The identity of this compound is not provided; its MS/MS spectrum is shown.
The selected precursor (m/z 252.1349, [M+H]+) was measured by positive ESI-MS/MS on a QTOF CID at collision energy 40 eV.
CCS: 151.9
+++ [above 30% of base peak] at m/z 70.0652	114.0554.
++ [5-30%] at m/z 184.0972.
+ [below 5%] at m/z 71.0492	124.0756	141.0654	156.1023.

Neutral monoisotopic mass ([M+H]+): 252.1349 - 1.0073 = 251.1276 Da
Got 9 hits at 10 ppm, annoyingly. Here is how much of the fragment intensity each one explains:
C9H18FN3O4 -2.0 ppm, 83%
C12H17N3O3 +2.5 ppm, 100%
C10H22NO4P -4.1 ppm, 83%
Record: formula C12H17N3O3; mass accuracy +2.5 ppm; RDBE 6; chosen by fragment support.
Observed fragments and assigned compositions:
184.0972 C9H14NO3+, loss of C3H4N2
156.1023 C8H14NO2+, loss of C4H4N2O
114.0554 C5H8NO2+, loss of C7H10N2O
71.0492 C4H7O+, loss of C8H11N3O2
70.0652 C4H8N+, loss of C8H10N2O3; pyrrolinium (proline/pyrrolidine immonium)
Fragment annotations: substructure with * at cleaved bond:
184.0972 *CCC(=O)N1CCCC1CC(=O)O
156.1023 *CC(=O)N1CCCC1CC(*)=O
70.0652 *C1CCCN1*
This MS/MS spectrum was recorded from O=C(O)CC1CCCN1C(=O)CCn1ccnc1, which has the formula C12H17N3O3.
